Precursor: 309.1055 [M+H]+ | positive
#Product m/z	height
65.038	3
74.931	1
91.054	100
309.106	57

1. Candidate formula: C18H16N2OS
2. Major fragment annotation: 91.054 C7H7+
3. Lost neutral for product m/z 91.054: C11H10N2OS
4. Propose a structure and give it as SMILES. c12cc(C)ccc1SC1CC(=O)N(Cc3ccccc3)C1=N2
5. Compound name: 1-benzyl-7-methyl-3,3a-dihydropyrrolo[3,2-b][1,4]benzothiazin-2(1H)-one
6. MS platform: Orbitrap ID-X
7. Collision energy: NCE 20/30/60 merged
